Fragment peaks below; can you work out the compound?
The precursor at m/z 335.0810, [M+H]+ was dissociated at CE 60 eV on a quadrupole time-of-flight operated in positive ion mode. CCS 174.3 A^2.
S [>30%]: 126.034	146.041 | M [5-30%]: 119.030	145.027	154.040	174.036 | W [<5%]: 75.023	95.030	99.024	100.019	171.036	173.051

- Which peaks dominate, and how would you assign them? 174.036 C10H5FNO+
- Assign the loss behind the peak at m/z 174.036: C7H6F3N
- State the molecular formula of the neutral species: C17H10F4N2O
- What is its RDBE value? 12
- Substructure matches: amide, benzene ring, pyridine, trifluoromethyl, aryl fluoride
- Give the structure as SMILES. c1c(F)cc2cccnc2c1C(=O)Nc1ccc(C(F)(F)F)cc1
- Any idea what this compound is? 6-fluoro-N-[4-(trifluoromethyl)phenyl]quinoline-8-carboxamide
